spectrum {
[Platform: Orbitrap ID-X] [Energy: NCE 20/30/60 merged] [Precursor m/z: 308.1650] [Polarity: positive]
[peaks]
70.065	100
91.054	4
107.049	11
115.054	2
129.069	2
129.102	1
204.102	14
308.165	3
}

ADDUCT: [M+H-H2O]+
CANDIDATE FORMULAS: C12H25ClFN5O2 (+0.6 ppm), C14H29Cl2N3O (-1.5 ppm), C20H23NO3 (+1.5 ppm), C17H24FNO4 (-2.0 ppm), C18H25F2NS (+2.2 ppm); 14 CHNOPSFCl formulas within 5 ppm
FORMULA: C20H23NO3
SMILES: O=C(Cc1ccc(O)cc1)N1CCCC1CC(O)c1ccccc1
